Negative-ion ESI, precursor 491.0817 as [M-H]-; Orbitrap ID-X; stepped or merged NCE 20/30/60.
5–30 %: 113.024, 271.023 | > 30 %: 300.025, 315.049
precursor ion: C22H19O13-
fragments: 315.049 C16H11O7-, 300.025 C15H8O7-, 271.023 C14H7O6-
neutral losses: C6H8O6 (an anhydro-hexuronic acid) to 315.049
diagnostic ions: 113.024 = hexuronic-acid or hexose ring fragment
formula: C22H20O13
rdbe: 13
class: Phenylpropanoids and polyketides > Flavonoids > Flavonoid glycosides
smiles: COc1cc(-c2oc3cc(O)cc(O)c3c(=O)c2OC2OC(C(=O)O)C(O)C(O)C2O)ccc1O
name: Isorhamnetin 3-glucuronide
